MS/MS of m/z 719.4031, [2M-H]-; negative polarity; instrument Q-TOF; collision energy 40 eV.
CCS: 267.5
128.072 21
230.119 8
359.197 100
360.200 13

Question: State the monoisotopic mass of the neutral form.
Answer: 360.2049
Question: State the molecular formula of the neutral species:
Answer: C20H28N2O4
Question: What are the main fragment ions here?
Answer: 359.197 C20H27N2O4-; 230.119 C14H16NO2-; 128.072 C6H10NO2-
Question: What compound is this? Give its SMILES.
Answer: C1C(C(=O)O)CCCN1C(=O)Cc1ccc(NC(=O)CC(C)(C)C)cc1
